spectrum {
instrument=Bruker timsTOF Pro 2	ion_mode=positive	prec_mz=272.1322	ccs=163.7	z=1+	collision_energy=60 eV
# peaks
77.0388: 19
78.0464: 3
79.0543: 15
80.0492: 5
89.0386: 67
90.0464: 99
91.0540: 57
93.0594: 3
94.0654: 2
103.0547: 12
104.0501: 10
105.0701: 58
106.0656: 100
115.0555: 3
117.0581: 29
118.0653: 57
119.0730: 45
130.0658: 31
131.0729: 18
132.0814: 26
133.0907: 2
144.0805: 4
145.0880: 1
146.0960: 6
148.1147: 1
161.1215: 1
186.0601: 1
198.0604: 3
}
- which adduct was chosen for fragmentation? [M+H]+
- Determine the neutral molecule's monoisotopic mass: 271.1242
- Possible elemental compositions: C10H22FNO4S (-1.6 ppm), C8H16F3N5O2 (-2.5 ppm), C13H21NO3S (+2.6 ppm), C14H14FN5 (+5.9 ppm), C10H19F2NO5 (+6.6 ppm); 15 CHNOPSFCl formulas within 10 ppm
- Assigned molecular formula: C13H21NO3S
- Ring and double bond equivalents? 4
- Report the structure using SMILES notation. CCC(COC)Nc1ccc(C)c(S(C)(=O)=O)c1
